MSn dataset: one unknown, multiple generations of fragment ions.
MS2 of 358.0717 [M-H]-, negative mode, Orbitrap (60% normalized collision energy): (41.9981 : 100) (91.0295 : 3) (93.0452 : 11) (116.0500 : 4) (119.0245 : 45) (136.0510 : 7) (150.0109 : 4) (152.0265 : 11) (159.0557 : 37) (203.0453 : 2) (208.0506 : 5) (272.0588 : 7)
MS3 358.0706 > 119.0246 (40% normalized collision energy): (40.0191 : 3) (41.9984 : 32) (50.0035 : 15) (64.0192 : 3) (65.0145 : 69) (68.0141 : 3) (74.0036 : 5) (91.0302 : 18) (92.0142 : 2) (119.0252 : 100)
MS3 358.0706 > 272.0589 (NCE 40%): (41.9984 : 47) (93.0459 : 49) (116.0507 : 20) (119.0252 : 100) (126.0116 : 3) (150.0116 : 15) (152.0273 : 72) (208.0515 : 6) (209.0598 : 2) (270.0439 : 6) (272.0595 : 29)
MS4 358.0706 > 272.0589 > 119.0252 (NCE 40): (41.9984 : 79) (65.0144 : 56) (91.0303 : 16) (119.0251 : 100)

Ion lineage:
C16H13ClN5O3- -(C10H10ClN3O2)-> C6H3N2O-
C16H13ClN5O3- -(C2H2N2O2)-> C14H11ClN3O- -(C8H8ClN)-> C6H3N2O-
- So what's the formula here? C16H14ClN5O3
- Connectivity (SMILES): NC(=O)c1ccc(NC(=O)c2ccc(Cl)c(N3CCNC3=O)c2)cn1
